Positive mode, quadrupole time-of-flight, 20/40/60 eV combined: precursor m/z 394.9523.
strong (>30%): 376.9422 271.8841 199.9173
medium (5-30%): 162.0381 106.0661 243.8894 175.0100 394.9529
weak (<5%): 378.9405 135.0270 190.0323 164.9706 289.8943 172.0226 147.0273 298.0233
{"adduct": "[M+H]+", "neutral_mass": "393.9445", "formula": "C15H11BrN2O2S2", "fragments": "376.9422 C15H10BrN2OS2+; 271.8841 C8H3BrNOS2+; 106.0661 C7H8N+", "smiles": "O=C(Nc1cccc(CO)c1)c1csc(-c2cc(Br)cs2)n1", "name": "2-(4-bromothiophen-2-yl)-N-[3-(hydroxymethyl)phenyl]-1,3-thiazole-4-carboxamide"}
